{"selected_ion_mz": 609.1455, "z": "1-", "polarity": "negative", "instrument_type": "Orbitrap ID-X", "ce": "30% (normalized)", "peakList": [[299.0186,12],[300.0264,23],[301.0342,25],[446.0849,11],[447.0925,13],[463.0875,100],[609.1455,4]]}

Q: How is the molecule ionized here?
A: [M-H]-
Q: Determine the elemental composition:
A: C27H30O16
Q: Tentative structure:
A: CC1OC(Oc2cc(O)c3c(=O)c(OC4OC(CO)C(O)C(O)C4O)c(-c4ccc(O)cc4)oc3c2O)C(O)C(O)C1O
Q: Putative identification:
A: Sinocrassoside C1
